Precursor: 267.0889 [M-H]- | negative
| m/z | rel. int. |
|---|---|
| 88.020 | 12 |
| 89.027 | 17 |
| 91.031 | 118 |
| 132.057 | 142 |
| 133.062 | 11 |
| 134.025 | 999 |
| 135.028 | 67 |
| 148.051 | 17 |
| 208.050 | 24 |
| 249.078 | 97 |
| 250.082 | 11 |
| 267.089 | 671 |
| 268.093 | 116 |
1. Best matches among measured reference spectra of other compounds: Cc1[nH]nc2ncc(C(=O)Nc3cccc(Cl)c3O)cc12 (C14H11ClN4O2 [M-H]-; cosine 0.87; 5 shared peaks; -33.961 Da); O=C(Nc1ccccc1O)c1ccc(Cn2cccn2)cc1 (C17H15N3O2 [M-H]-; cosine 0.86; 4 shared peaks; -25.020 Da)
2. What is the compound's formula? C14H12N4O2
3. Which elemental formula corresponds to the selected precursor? C14H11N4O2-
4. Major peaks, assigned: 249.078 C14H9N4O-; 134.025 C7H4NO2-; 132.057 C7H6N3-
5. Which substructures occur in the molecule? amide, phenol, benzene ring, pyridine
6. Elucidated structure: O=C(Nc1ccccc1O)c1ccc2nnc(C)n2c1
7. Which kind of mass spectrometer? Bruker timsTOF Pro 2
8. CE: stepped 20/40/60 eV
9. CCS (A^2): 162.2
